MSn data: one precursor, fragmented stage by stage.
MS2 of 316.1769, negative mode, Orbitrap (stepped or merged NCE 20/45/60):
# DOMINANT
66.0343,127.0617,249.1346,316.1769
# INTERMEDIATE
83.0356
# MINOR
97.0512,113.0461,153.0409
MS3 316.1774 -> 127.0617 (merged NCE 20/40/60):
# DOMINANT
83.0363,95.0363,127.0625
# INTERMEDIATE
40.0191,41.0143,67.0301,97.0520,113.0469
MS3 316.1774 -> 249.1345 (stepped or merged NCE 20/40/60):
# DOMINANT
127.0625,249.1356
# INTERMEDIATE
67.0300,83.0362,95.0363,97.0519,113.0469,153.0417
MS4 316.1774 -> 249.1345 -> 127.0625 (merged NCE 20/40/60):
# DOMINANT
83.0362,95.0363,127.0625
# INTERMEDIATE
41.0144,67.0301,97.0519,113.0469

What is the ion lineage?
C16H22N5O2- -(C12H15NO)-> C4H7N4O-
C16H22N5O2- -(C4H5N)-> C12H17N4O2- -(C8H10O)-> C4H7N4O-
Question: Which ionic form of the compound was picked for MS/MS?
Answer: [M-H]-
Question: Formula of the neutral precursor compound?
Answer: C16H23N5O2
Question: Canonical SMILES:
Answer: COCc1nc(NC(=O)CC2(n3cccc3)CCCCC2)n[nH]1
